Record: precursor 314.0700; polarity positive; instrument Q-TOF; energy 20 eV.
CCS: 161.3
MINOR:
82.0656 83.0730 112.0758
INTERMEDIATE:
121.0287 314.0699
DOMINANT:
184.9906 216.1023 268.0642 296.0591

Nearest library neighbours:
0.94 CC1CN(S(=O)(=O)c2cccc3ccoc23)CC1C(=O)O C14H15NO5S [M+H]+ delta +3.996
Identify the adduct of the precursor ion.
[M+H]+
If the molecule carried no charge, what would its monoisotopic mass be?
313.0620
Based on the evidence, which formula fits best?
C13H15NO6S
Which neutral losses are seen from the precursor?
H2O (water) to 296.0591; CH2O2 (formic acid (or H2O + CO)) to 268.0642
Substructures:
carboxylic acid; sulfonamide; benzene ring; pyrrolidine
What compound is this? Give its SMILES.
c1ccc(S(=O)(=O)N2CC(C)C(C(=O)O)C2)c2c1OCO2
Annotated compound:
rac-(3R,4R)-1-(1,3-dioxaindane-4-sulfonyl)-4-methylpyrrolidine-3-carboxylic acid
